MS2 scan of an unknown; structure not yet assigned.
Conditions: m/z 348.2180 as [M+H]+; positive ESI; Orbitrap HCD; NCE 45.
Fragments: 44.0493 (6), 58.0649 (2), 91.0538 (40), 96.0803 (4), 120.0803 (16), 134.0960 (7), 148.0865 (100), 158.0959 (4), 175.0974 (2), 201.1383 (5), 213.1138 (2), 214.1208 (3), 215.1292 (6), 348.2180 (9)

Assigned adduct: [M+H]+. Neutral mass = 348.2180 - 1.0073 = 347.2107 Da.
How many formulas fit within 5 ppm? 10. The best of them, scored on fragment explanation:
C21H25N5 -0.8 ppm, 100%
C13H29N7O2S +1.1 ppm, 38%
C20H29NO4 +3.1 ppm, 44%
C18H26FN5O -4.1 ppm, 100%
Tie-break: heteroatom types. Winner C21H25N5 (-0.8 ppm, RDBE 12); runner-up C18H26FN5O needs more element kinds.
Peak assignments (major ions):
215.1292 C12H15N4+, loss of C9H11N
148.0865 C8H10N3+, loss of C13H16N2
134.0960 C9H12N+, loss of C12H14N4
120.0803 C8H10N+, loss of C13H16N4
91.0538 C7H7+, loss of C14H19N5; benzyl/tropylium
Suggested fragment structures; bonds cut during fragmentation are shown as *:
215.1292 *C1CN(c2cc(C)nc3cc(C)nn23)CC1*
148.0865 *c1cc(C)nc2cc(C)nn12
134.0960 *CN(C*)Cc1ccccc1
91.0538 *Cc1ccccc1
The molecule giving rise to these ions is Cc1cc(N2CC3CN(Cc4ccccc4)CC3C2)n2nc(C)cc2n1 (C21H25N5).
